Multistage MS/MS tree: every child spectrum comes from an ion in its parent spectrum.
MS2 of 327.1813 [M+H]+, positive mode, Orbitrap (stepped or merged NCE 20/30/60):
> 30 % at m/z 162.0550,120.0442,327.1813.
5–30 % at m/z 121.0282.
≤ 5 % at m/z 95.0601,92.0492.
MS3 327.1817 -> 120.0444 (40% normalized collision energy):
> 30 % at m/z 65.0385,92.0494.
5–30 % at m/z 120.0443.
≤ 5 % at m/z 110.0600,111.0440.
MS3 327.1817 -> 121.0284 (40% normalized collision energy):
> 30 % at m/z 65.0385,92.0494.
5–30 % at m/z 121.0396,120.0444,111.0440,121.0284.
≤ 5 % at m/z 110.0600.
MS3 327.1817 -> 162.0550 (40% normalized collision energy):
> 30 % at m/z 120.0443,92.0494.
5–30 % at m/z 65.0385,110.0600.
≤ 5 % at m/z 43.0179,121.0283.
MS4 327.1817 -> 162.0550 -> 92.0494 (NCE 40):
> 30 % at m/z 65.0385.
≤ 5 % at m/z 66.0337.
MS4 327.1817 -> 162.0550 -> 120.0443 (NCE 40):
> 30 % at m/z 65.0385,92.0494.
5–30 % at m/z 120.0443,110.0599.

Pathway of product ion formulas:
C18H23N4O2+ -(C11H17N3O)-> C7H6NO+
C18H23N4O2+ -(C9H15N3)-> C9H8NO2+ -(C3H2O2)-> C6H6N+
C18H23N4O2+ -(C9H15N3)-> C9H8NO2+ -(C2H2O)-> C7H6NO+
Question: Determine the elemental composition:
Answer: C18H22N4O2
Question: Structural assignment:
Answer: CC(=O)Nc1ccc(C(=O)N2CCCC(c3cnn(C)c3)C2)cc1
